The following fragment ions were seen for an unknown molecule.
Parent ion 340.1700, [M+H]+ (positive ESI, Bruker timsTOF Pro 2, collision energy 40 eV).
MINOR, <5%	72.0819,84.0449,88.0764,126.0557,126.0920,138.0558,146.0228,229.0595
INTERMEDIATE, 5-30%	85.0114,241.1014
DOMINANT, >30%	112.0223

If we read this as [M+H]+, the neutral should be 340.1700 - 1.0073 = 339.1627 Da.
formula_candidates=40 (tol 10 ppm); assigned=C16H25N3O3S; error=+3.1 ppm; rdbe=6
The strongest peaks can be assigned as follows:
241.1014 C11H17N2O2S+, loss of C5H9NO
126.0557 C6H8NO2+, loss of C10H18N2OS
112.0223 C5H6NS+, loss of C11H20N2O3
Correct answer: C(CC)N1CC(C(=O)N(CCOC)Cc2scnc2C)CC1=O with formula C16H25N3O3S
